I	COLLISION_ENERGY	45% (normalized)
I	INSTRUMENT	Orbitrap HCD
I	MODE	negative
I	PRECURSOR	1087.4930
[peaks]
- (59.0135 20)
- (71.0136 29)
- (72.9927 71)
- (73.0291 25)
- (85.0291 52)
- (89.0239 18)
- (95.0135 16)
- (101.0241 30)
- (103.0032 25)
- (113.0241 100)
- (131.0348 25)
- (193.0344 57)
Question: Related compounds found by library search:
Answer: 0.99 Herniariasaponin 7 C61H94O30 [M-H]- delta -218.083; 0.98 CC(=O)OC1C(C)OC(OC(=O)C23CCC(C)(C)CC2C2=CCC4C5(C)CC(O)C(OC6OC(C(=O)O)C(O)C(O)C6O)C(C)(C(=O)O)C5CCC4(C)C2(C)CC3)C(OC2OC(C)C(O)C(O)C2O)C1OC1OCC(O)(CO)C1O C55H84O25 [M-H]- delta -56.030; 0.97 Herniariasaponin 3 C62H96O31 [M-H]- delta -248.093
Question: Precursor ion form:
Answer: [M-H]-
Question: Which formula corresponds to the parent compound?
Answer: C52H80O24
Question: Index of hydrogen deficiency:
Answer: 13
Question: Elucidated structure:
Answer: CC1OC(OC2C(OC(=O)C34CCC(C)(C)CC3C3=CCC5C6(C)CC(O)C(OC7OC(C(=O)O)C(O)C(O)C7O)C(C)(C(=O)O)C6CCC5(C)C3(C)CC4)OCC(O)C2O)C(O)C(O)C1OC1OCC(O)C(O)C1O
Question: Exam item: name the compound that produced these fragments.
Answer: 3-GluA-28-Xyl(1-4)Rha(1-2)Ara Medicagenic acid (NMR)
Question: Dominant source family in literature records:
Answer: Fabaceae
